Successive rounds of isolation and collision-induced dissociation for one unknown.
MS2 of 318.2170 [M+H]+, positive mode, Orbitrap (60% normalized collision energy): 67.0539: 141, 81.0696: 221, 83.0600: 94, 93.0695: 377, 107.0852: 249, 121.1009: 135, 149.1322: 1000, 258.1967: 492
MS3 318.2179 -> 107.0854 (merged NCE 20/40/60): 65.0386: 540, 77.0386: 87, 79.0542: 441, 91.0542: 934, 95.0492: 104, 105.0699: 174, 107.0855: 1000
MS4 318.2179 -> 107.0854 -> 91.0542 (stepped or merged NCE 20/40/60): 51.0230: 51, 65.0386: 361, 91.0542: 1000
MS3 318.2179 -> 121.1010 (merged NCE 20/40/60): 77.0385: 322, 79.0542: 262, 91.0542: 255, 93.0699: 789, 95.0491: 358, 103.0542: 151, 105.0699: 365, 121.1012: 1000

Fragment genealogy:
C18H28N3O2+ -(C10H17N3O2)-> C8H11+ -(CH4)-> C7H7+
C18H28N3O2+ -(C9H15N3O2)-> C9H13+
Composition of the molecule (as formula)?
C18H27N3O2
What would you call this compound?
M2 ion channel blocker
Suggested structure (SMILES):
COC(=O)C(CC1C=NC=N1)NCC12CC3CC(CC(C3)C1)C2
